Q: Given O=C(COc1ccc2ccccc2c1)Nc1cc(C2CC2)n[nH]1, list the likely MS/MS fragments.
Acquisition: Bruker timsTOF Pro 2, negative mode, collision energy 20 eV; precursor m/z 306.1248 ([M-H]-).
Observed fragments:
m (5–30 %): 143.0505 [C10H7O-] 162.0674 [C8H8N3O-] 306.1249 [C18H16N3O2-]
s (> 30 %): 248.1196 [C16H14N3-]
Collision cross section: 181.5
